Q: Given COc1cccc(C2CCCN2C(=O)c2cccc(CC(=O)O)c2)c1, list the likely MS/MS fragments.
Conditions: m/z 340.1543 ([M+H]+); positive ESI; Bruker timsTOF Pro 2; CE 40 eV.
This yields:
large (above 30% of base peak): m/z 163.039 [C9H7O3+]
medium (5-30%): m/z 79.055 [C6H7+] 91.055 [C7H7+] 107.050 [C7H7O+] 135.044 [C8H7O2+] 146.073 [C10H10O+] 161.096 [C11H13O+]
small (below 5%): m/z 77.039 [C6H5+] 89.039 [C7H5+] 117.034 [C8H5O+] 119.049 [C8H7O+] 121.065 [C8H9O+] 129.070 [C10H9+]
CCS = 179.2
